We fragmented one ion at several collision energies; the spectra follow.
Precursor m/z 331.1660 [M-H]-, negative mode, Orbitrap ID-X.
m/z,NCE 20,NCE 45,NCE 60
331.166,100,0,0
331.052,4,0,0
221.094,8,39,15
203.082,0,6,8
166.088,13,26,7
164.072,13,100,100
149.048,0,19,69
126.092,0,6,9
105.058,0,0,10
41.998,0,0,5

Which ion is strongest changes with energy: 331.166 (C18H23N2O4-) at the low end, 164.072 (C9H10NO2-) at the high end.
1. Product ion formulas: 221.094 C11H13N2O3-, 166.088 C9H12NO2-, 164.072 C9H10NO2-, 149.048 C8H7NO2-, 105.058 C7H7N-
2. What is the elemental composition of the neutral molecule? C18H24N2O4
3. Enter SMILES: C(=O)(CNC(=O)C1CCCCC1)Nc1ccc(C(=O)OC)cc1C
